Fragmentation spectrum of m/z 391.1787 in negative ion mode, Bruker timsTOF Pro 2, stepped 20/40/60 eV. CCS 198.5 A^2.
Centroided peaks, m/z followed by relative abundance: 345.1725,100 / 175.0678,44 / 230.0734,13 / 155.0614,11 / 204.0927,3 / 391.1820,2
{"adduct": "[M+HCOO]-", "neutral_mass": "346.1805", "neutral_losses": "CH2O2 (formic acid from the adduct) to 345.1725", "formula": "C18H23FN4O2", "smiles": "Cc1nccn1-c1ccc(CNC(=O)NC(C)C2CCCO2)cc1F", "name": "1-{[3-fluoro-4-(2-methyl-1H-imidazol-1-yl)phenyl]methyl}-3-[1-(oxolan-2-yl)ethyl]urea"}
